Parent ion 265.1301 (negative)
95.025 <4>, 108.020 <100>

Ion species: [M-H]-. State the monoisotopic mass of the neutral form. 266.1379. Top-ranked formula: C12H18N4O3. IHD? 6. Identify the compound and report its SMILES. n1cc(NC(=O)C2(C)CCCOC2)cn1CC(N)=O. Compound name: N-[1-(carbamoylmethyl)-1H-pyrazol-4-yl]-3-methyloxane-3-carboxamide. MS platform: Bruker timsTOF Pro 2. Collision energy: 60 eV. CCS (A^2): 166.8.
